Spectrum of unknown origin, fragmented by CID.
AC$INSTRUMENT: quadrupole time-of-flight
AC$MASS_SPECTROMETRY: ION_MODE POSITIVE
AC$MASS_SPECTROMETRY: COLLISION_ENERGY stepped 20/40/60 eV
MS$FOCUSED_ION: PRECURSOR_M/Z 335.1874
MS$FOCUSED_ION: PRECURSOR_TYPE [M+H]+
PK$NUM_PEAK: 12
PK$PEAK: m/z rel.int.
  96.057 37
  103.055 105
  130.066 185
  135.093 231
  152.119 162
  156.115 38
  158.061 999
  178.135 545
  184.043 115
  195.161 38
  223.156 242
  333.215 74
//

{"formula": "C20H22N4O", "groups": "amide; aniline nitrogen; benzene ring; pyridine; indole; piperazine", "smiles": "Cc1ccnc(N2CCN(C(=O)c3c(C)[nH]c4ccccc34)CC2)c1"}
